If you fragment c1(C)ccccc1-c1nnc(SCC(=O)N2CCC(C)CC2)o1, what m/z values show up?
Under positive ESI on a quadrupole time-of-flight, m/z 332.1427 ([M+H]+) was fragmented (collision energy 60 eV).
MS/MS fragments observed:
84.0808/44.4 89.0386/25.5 90.0463/32.5 91.0542/64.6 98.0965/36.0 100.1123/44.0 116.0497/57.8 117.0574/100.0 119.0496/56.6 126.0914/18.5 130.0690/19.9 144.0844/21.4
CCS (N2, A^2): 182.2
